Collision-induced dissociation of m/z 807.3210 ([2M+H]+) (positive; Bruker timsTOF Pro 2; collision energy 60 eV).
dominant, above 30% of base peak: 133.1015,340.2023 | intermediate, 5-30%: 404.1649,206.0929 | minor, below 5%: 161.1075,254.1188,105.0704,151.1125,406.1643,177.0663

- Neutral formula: C20H25N3O4S
- Which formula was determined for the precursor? C40H51N6O8S2+
- What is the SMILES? Cc1cc(C)c(C)c(S(=O)(=O)N2CCN(C(=O)c3cc[nH]c(=O)c3)CC2)c1C
